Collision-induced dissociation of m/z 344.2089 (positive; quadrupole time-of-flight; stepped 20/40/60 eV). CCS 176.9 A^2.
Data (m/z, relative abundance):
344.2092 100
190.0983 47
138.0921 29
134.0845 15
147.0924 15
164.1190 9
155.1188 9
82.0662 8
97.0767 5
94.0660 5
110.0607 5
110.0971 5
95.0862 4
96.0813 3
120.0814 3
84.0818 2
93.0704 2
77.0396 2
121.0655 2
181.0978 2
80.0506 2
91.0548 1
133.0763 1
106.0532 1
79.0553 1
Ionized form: [M+H]+. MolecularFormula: C18H25N5O2. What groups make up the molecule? lactam; urea; pyrimidine. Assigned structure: O=C1CCC(NC(=O)NCCc2cnc(C3CC3)nc2)C2(CCC2)N1.
